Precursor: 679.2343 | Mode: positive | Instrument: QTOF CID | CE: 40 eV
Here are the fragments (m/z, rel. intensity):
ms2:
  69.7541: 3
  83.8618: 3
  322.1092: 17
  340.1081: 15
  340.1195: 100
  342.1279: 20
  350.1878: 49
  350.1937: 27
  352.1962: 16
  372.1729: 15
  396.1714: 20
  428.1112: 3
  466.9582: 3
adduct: [2M+H]+
formula: C17H14FN5O2
